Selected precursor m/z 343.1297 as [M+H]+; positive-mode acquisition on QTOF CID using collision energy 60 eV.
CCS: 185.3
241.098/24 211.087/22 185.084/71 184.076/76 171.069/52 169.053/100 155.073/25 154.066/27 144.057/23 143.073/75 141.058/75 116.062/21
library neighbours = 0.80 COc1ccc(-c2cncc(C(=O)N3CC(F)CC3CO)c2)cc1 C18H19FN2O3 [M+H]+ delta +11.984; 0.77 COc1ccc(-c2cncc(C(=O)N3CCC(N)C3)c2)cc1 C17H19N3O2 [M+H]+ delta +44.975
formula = C18H18N2O5
name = 4-[5-(4-methoxyphenyl)pyridine-3-carbonyl]morpholine-2-carboxylic acid
smiles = c1(-c2ccc(OC)cc2)cncc(C(=O)N2CCOC(C(=O)O)C2)c1
